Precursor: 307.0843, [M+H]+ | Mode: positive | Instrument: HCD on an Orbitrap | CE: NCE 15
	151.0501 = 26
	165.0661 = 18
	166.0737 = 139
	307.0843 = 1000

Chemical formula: C15H15ClN2O3. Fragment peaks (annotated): 166.0737 C8H10N2O2+. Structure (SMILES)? COc1ccc(NC(=O)COc2ccc(Cl)cc2C)cn1.
